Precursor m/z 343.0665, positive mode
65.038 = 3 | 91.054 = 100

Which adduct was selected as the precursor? [M+H]+. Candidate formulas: C10H16ClF5N2OS (+0.1 ppm), C18H15ClN2OS (-0.4 ppm), C9H16F5N2O2PS (+0.6 ppm), C11H12ClFN8S (+4.1 ppm), C16H14N4OS2 (-4.9 ppm); 56 CHNOPSFCl formulas within 5 ppm. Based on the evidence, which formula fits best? C18H15ClN2OS. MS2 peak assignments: 91.054 C7H7+. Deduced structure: O=c1cnn(Cc2ccccc2)c(Cl)c1SCc1ccccc1. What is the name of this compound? 1-benzyl-5-(benzylsulfanyl)-6-chloro-4(1H)-pyridazinone. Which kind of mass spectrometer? Orbitrap ID-X. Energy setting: NCE 60%.
